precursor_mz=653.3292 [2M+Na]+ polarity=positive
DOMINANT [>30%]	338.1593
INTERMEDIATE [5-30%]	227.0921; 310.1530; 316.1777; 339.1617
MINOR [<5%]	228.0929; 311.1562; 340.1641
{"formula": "C16H21N5O2", "precursor_ion": "C32H42N10NaO4+", "smiles": "CCc1nnnn1CC(=O)N1CCCC1c1ccc(OC)cc1", "name": "2-(5-ethyl-1H-1,2,3,4-tetrazol-1-yl)-1-[2-(4-methoxyphenyl)pyrrolidin-1-yl]ethan-1-one", "instrument": "Bruker timsTOF Pro 2", "collision_energy": "20/40/60 eV combined", "ccs": "249.8"}
